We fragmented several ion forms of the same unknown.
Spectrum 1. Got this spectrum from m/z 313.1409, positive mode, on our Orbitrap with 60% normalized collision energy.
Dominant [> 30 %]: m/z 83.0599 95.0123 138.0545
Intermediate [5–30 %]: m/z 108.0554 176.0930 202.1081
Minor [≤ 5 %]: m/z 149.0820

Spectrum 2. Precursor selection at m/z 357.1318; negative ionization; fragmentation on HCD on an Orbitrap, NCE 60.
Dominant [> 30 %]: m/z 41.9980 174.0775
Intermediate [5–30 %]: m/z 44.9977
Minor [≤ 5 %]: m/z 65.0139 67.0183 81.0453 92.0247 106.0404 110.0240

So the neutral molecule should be 312.1336 from 313.1409 as [M+H]+; 312.1336 from 357.1318 as [M+HCOO]-.
Formula: C15H16N6O2
Fragments: from the [M+H]+ precursor, 202.1081 C10H12N5+; 176.0930 C8H10N5+; 138.0545 C7H8NO2+; 95.0123 C5H3O2+; 83.0599 C4H7N2+
Smiles: Cc1nccn1-c1cc(NCCNC(=O)c2ccco2)ncn1
